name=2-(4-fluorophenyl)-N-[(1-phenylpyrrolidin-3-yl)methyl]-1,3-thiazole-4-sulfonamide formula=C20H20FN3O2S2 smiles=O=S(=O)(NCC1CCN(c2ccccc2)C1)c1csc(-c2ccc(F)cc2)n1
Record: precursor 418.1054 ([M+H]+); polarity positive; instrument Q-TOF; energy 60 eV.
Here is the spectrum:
77.0392/73|104.0500/210|105.0577/151|106.0655/167|130.0659/192|139.0017/173|143.0737/104|144.0814/421|146.0968/83|158.0971/1000|178.0126/164
CCS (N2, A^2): 197.4
